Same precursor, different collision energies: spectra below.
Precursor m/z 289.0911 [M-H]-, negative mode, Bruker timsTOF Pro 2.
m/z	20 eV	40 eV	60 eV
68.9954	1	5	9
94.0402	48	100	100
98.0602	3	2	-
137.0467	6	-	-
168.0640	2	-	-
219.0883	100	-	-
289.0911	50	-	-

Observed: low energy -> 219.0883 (C10H11N4O2-) base peak; high energy -> 94.0402 (C4H4N3-) base peak.
What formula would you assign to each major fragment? 219.0883 C10H11N4O2-; 94.0402 C4H4N3-. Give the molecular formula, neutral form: C11H13F3N4O2. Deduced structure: O=C(Nc1ccncn1)N1CCC(O)(C(F)(F)F)CC1.
